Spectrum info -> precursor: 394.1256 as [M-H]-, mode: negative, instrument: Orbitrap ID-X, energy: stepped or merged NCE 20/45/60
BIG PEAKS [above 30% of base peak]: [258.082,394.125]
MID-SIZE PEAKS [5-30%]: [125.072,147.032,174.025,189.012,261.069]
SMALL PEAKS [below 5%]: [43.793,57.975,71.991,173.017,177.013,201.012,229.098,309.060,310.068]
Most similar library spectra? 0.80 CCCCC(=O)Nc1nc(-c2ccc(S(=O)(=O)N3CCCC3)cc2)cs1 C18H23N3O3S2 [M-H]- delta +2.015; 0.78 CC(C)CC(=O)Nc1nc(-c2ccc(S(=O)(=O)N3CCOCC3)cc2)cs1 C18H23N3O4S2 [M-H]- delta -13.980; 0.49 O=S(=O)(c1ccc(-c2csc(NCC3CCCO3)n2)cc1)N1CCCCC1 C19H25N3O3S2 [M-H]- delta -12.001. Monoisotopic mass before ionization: 395.1337. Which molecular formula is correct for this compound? C18H25N3O3S2. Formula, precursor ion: C18H24N3O3S2-. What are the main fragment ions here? 258.082 C14H14N2OS-. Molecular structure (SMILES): CCC(C)C(=O)Nc1nc(-c2ccc(S(=O)(=O)N(CC)CC)cc2)cs1. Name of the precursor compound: FASN-IN-1.
